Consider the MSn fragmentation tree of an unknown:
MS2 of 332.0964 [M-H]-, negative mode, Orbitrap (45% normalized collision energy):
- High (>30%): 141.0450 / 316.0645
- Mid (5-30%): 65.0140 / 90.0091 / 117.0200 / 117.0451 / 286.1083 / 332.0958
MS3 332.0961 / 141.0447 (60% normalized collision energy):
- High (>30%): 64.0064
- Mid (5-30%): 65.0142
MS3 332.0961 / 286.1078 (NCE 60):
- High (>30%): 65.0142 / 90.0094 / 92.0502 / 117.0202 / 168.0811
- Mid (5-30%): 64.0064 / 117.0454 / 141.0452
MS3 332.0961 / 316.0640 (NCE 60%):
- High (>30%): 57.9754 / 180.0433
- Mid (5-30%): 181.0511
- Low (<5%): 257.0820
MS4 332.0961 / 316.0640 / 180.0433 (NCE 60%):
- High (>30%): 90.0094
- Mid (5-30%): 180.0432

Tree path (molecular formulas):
C18H14N5S-, minus CH2S gives C17H12N5-
C18H14N5S-, minus CH4 gives C17H10N5S-
Q: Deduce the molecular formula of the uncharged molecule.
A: C18H15N5S
Q: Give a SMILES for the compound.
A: CSc1nc(Nc2ccccc2)c2cnn(-c3ccccc3)c2n1
